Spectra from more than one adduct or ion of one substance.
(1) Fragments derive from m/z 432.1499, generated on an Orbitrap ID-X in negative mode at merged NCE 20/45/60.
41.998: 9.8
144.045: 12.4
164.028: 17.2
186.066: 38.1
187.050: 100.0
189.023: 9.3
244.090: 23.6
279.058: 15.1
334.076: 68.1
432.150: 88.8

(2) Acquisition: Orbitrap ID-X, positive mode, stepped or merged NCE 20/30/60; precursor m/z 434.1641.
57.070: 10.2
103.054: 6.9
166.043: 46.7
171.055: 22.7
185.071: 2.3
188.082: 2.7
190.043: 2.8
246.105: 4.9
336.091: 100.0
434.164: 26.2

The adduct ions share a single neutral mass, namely 433.1572 from 432.1499 as [M-H]-; 433.1568 from 434.1641 as [M+H]+.
FORMULA	C23H23N5O2S
FRAGMENTS	from the [M-H]- precursor, 334.076 C17H12N5OS-; 41.998 CNO-
SMILES	CC(C)(C)CC(=O)Nc1cc(-c2cccs2)nn1-c1nc(=O)cc(-c2ccccc2)[nH]1
